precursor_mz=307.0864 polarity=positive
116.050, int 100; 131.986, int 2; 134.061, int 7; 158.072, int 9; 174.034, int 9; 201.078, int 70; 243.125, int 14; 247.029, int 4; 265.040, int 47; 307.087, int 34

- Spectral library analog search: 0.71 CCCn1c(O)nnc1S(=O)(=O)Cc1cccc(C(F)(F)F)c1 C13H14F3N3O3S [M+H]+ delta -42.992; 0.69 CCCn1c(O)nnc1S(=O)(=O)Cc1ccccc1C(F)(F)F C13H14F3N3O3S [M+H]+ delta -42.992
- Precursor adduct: [M+H]+
- Possible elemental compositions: C13H14N4O3S (+1.5 ppm), C11H16F2N4S2 (+2.2 ppm), C14H7FN8 (+4.4 ppm), C12H18O7S (+5.9 ppm), C9H16F2O9 (+9.4 ppm); 66 CHNOPSFCl formulas within 10 ppm
- Anyone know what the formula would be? C13H14N4O3S
- Annotated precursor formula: C13H15N4O3S+
- Please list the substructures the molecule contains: sulfone, nitrile, benzene ring
- What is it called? 2-{[(5-hydroxy-4-propyl-4H-1,2,4-triazol-3-yl)sulfonyl]methyl}benzonitrile
- Putative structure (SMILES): CCCn1c(O)nnc1S(=O)(=O)Cc1ccccc1C#N
- Instrument: Bruker timsTOF Pro 2
- CE: 20 eV
- Collision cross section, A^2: 161.5
